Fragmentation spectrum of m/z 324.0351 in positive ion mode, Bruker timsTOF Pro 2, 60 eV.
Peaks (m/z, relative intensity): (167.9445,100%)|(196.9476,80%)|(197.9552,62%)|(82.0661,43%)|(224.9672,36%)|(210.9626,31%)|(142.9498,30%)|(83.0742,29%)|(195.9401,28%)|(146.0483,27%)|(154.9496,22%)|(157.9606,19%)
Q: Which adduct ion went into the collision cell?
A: [M+H]+
Q: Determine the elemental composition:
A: C13H14BrN3O2
Q: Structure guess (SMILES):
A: NC(=O)C1CCCN(c2noc3ccc(Br)cc23)C1
